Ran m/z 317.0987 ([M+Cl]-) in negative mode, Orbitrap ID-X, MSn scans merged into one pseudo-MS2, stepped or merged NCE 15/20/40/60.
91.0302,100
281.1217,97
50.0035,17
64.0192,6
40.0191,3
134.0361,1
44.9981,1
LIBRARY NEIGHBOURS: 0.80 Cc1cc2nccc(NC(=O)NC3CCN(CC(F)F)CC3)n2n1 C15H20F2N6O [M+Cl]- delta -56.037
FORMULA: C13H16F2N4O
PRECURSOR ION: C13H16ClF2N4O-
SMILES: N#Cc1ccc(C(=O)NC2CCN(CC(F)F)CC2)[nH]1
